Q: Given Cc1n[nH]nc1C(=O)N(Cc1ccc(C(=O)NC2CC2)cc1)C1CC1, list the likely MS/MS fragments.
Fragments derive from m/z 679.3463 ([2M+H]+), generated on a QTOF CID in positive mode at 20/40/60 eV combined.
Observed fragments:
abundant (30-100%) | 174.092 [C11H12NO+] / 340.178 [C18H22N5O2+]
less abundant (5-30%) | 129.071 [C10H9+] / 146.099 / 231.149 [C14H19N2O+] / 283.120 [C15H15N4O2+]
low abundance (0-5%) | 146.104 / 255.112 [C15H15N2O2+]
CCS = 258.6
